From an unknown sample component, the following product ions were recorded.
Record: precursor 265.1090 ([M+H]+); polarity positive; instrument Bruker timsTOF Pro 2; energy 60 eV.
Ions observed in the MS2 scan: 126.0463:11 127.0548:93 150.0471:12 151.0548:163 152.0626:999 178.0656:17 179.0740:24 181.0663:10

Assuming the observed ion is [M+H]+, M is 265.1090 - 1.0073 = 264.1017 Da.
Of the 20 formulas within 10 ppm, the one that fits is C15H12N4O (+2.3 ppm, RDBE 12).
How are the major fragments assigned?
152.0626 C12H8+, loss of C3H5N4O
151.0548 C12H7+, loss of C3H6N4O
Fragment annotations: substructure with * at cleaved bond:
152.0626 *c1ccc(-c2ccccc2)cc1
151.0548 *c1ccc(-c2ccccc2)cc1
Structure: O=C(Nc1nnc[nH]1)c1ccc(-c2ccccc2)cc1 (C15H12N4O).
